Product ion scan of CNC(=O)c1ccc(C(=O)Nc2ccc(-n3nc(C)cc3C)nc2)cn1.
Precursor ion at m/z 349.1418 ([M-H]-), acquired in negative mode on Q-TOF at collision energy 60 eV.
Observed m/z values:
(78.0345 100) C5H4N-; (89.0143 9) C5HN2-; (90.0334 10) C6H4N-; (92.0520 4) C6H6N-; (95.0603 23) C5H7N2-; (117.0456 16) C7H5N2-; (121.0424 5) C6H5N2O-; (134.0459 6); (135.0557 85) C7H7N2O-; (141.0442 5) C9H5N2-; (170.0333 4); (172.0514 17); (184.0749 8); (197.0409 4); (213.0778 6) C11H9N4O-; (249.0772 3)
